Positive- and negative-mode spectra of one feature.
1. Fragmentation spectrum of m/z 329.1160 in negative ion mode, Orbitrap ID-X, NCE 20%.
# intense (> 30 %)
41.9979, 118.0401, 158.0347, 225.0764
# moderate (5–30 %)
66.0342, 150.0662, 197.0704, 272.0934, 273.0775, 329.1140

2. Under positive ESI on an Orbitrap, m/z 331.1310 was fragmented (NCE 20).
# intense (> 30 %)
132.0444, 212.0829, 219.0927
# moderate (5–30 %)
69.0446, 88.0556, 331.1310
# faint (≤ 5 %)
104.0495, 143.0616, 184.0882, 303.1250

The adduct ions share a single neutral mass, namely 330.1233 from 329.1160 as [M-H]-, 330.1237 from 331.1310 as [M+H]+.
Formula: C15H15FN6O2
Fragments: from the [M-H]- precursor, 225.0764 C12H9N4O-, 118.0401 C6H4N3-, 66.0342 C4H4N-, 41.9979 CNO-
Smiles: FC1CC(c2nc(C)no2)N(C(=O)Cn2nnc3ccccc32)C1
